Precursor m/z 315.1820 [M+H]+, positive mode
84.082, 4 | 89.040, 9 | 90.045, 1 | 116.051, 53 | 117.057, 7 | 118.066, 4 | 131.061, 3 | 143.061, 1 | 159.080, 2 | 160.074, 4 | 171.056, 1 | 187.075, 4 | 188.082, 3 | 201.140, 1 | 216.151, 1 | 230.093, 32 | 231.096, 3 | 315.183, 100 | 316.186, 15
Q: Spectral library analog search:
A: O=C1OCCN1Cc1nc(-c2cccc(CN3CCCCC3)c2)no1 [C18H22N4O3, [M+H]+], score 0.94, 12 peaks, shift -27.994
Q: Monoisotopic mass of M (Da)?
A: 314.1743
Q: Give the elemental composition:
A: C17H22N4O2
Q: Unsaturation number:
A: 9
Q: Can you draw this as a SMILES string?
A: CC(=O)NCc1nc(-c2cccc(CN3CCCCC3)c2)no1
Q: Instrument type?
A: Bruker timsTOF Pro 2
Q: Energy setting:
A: stepped 20/40/60 eV
Q: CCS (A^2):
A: 185.1
